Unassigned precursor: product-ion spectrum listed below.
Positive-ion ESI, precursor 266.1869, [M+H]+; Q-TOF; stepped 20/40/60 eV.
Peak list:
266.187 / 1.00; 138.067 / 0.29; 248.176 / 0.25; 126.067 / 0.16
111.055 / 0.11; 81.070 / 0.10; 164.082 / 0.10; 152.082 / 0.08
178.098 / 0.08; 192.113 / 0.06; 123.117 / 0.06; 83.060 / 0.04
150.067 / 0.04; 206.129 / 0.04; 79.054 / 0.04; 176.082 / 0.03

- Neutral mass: 265.1790
- Note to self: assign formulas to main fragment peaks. 248.176 C14H22N3O+; 138.067 C6H8N3O+; 126.067 C5H8N3O+
- NEUTRAL_LOSSES: H2O (water) to 248.176
- Deduce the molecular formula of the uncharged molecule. C14H23N3O2
- Output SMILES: CC(C)C1(CO)CCCN(c2nccn(C)c2=O)C1
